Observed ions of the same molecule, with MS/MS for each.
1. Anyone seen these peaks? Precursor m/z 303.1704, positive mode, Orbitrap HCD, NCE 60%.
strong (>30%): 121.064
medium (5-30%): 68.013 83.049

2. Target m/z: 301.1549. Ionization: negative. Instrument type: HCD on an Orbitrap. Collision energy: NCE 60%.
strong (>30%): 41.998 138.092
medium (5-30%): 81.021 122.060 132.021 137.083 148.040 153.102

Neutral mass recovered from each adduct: 302.1631 from 303.1704 as [M+H]+; 302.1622 from 301.1549 as [M-H]-.
formula: C17H22N2O3
fragments: from the [M-H]- precursor, 153.102 C8H13N2O-, 138.092 C8H12NO-, 122.060 C7H8NO-, 81.021 C4H3NO-, 41.998 CNO-
smiles: COc1ccc(CC(=O)NNC2=CC(=O)CC(C)(C)C2)cc1
